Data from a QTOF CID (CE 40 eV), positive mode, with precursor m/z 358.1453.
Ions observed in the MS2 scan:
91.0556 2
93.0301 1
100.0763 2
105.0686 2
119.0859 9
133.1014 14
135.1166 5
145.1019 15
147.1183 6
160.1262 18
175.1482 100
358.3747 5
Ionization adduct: [M+Na]+. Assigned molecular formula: C18H25NO3S. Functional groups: sulfone; benzene ring. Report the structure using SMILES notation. Cc1cc(CS(=O)(=O)Cc2c(C)cc(C(C)(C)C)cc2C)no1.
